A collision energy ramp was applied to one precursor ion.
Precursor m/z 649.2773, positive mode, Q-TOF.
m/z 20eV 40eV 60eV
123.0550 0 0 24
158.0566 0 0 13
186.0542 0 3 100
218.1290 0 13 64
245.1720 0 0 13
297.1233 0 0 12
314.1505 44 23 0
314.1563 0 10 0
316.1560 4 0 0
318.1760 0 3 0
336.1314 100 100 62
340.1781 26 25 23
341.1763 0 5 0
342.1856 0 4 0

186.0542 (C11H8NO2+) becomes the base peak at high energy, while 336.1314 (C17H19N3NaO3+) holds that role at low energy.
Fragmented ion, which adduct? [2M+Na]+. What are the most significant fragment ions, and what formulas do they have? 336.1314 C17H19N3NaO3+, 297.1233 C17H17N2O3+, 186.0542 C11H8NO2+, 123.0550 C6H7N2O+. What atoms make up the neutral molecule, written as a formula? C17H19N3O3. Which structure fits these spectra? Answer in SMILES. c1(C(=O)N2CC(C)C(C(N)=O)C2)nc(C)oc1-c1ccccc1.
